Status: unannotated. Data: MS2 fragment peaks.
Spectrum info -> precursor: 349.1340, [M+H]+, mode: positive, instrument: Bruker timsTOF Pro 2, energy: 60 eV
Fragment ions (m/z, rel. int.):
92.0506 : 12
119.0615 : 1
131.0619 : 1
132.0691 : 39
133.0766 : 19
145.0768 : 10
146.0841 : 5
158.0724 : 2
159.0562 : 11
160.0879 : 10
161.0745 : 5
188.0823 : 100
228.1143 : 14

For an [M+H]+ ion, the uncharged species has mass 349.1340 - 1.0073 = 348.1267 Da.
86 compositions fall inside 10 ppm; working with C16H20N4O3S (+3.2 ppm; RDBE 9).
Annotated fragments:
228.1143 C13H14N3O+, loss of C3H7NO2S
188.0823 C10H10N3O+, loss of C6H11NO2S
161.0745 C6H13N2OS+, loss of C10H8N2O2
160.0879 C9H10N3+, loss of C7H11NO3S
159.0562 C9H7N2O+, loss of C7H14N2O2S
133.0766 C8H9N2+, loss of C8H12N2O3S
132.0691 C8H8N2+, loss of C8H13N2O3S
Pieces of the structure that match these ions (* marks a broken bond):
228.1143 *C1CCN(C(=O)c2cnc3ccc(C)cn23)C1
159.0562 *C(=O)c1cnc2ccc(C)cn12
133.0766 *c1cnc2ccc(C)cn12
132.0691 *c1cnc2ccc(C)cn12
Hence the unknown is Cc1ccc2ncc(C(=O)N3CCC(S(=O)(=O)NC4CC4)C3)n2c1, corresponding to C16H20N4O3S.
